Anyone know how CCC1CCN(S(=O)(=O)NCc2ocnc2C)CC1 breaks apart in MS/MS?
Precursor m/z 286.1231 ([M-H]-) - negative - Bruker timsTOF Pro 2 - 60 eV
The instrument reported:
TALL (above 30% of base peak): 63.9622 [O2S-] 77.9644 78.9729 [HNO2S-] 82.0300 [C4H4NO-] | MEDIUM (5-30%): 94.9916 [H3N2O2S-] 106.9920 [CH3N2O2S-] 191.0877 [C7H15N2O2S-] | SHORT (below 5%): 137.1139 139.9963 148.0417 153.9989 164.1036 164.1275
Collision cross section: 167.5
